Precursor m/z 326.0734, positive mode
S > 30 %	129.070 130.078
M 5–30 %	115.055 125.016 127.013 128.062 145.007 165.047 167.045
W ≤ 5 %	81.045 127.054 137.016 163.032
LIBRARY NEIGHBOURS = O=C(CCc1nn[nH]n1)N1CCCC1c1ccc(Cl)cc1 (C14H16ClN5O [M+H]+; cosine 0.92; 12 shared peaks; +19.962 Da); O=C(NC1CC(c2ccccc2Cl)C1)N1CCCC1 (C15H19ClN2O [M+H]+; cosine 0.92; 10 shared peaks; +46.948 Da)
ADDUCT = [M+H]+
CANDIDATE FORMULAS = C14H13ClF5N (+1.4 ppm), C14H16ClN3O2S (+2.9 ppm), C20H11N3S (-3.8 ppm), C9H16FN5O3S2 (-5.3 ppm), C17H12FN3OS (-7.3 ppm); 82 CHNOPSFCl formulas within 10 ppm
FORMULA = C14H16ClN3O2S
FRAGMENTS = 145.007 C4H5N2O2S+, 130.078 C10H10+, 129.070 C10H9+
SMILES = C1(c2ccc(Cl)cc2)CCCN1S(=O)(=O)c1cn(C)cn1
INSTRUMENT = Bruker timsTOF Pro 2
COLLISION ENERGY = 40 eV
CCS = 166.5
